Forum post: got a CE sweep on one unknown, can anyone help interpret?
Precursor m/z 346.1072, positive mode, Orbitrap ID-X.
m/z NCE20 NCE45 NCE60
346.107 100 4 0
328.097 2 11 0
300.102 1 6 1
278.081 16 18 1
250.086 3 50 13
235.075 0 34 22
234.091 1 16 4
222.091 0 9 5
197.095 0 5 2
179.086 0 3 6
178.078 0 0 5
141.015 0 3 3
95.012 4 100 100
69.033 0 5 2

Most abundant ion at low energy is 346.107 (C21H16NO4+); at high energy it is 95.012 (C5H3O2+).
What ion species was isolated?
[M+H]+
Annotate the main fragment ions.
328.097 C21H14NO3+, 278.081 C17H12NO3+, 250.086 C16H12NO2+, 235.075 C16H11O2+, 234.091 C16H12NO+, 95.012 C5H3O2+
Formula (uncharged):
C21H15NO4
2D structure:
Cc1cc(NC(=O)c2ccco2)ccc1-c1cc2ccccc2oc1=O
